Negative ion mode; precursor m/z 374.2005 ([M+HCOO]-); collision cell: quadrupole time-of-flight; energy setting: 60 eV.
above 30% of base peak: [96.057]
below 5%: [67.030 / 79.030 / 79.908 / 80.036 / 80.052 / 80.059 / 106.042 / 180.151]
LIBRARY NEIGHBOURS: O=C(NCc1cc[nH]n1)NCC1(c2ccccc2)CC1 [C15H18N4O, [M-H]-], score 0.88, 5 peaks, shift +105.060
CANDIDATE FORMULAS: C15H25F2N5O (-1.3 ppm), C17H29ClFN3 (-3.4 ppm), C17H28FNO4 (+6.3 ppm), C15H28FN5S (-8.0 ppm), C9H28ClN9O2 (-9.6 ppm); 17 CHNOPSFCl formulas within 10 ppm
FORMULA: C15H25F2N5O
SMILES: CN1CCCC(C)(C)C1CNC(=O)NCc1nccn1C(F)F
NAME: 3-{[1-(difluoromethyl)-1H-imidazol-2-yl]methyl}-1-[(1,3,3-trimethylpiperidin-2-yl)methyl]urea
